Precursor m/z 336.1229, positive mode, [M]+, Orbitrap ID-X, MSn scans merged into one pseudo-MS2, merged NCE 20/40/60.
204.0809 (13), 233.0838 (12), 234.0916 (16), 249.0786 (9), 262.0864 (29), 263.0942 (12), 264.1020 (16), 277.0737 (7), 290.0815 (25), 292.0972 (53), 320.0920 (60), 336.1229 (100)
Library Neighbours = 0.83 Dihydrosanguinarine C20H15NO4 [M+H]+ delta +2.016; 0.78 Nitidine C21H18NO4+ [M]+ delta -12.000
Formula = C20H18NO4+
Fragments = 320.0920 C19H14NO4+; 292.0972 C18H14NO3+; 290.0815 C18H12NO3+; 264.1020 C17H14NO2+; 263.0942 C17H13NO2+; 262.0864 C17H12NO2+; 234.0916 C16H12NO+; 233.0838 C16H11NO+
Class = Protoberberine alkaloids and derivatives
Groups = methoxy, benzene ring, pyridine
Name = Epiberberine
Smiles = COc1cc2c(cc1OC)-c1cc3ccc4c(c3c[n+]1CC2)OCO4
Reported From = Coptis chinensis, Corydalis yanhusuo, Coptis japonica, among others
